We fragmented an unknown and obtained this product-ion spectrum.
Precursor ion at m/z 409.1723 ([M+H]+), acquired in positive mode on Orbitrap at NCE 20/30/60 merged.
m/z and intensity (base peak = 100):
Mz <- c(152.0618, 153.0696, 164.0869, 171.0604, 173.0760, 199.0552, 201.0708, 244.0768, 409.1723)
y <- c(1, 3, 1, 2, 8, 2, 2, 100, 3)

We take [M+H]+, so the intact neutral weighs 409.1723 - 1.0073 = 408.1650 Da.
Taking C24H22F2N2O2 from the 78 candidates at 5 ppm (+0.2 ppm error, RDBE 14).
Consistent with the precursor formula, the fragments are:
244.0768 C14H11FNO2+, loss of C10H12FN
173.0760 C12H10F+, loss of C12H13FN2O2
Cleaved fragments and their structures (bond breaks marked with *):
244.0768 *Cc1ccc(Oc2ccc(C(N)=O)cc2F)cc1
Pretty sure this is NC(=O)c1ccc(Oc2ccc(CN3CCCC3c3cccc(F)c3)cc2)c(F)c1 - formula checks out as C24H22F2N2O2.
